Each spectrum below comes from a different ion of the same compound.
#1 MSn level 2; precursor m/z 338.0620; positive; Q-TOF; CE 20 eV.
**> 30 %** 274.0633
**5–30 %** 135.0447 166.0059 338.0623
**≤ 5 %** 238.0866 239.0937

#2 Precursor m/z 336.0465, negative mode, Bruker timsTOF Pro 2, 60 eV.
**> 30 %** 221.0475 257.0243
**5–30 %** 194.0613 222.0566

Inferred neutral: 337.0547 from 338.0620 as [M+H]+, 337.0538 from 336.0465 as [M-H]-
From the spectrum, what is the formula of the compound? C16H16ClNO3S
Major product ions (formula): from the [M+H]+ precursor, 274.0633 C15H13ClNO2+, 166.0059 C8H5ClNO+, 135.0447 C8H7O2+
Compound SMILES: COc1ccc(C(=O)Nc2ccc(Cl)c(CS(C)=O)c2)cc1
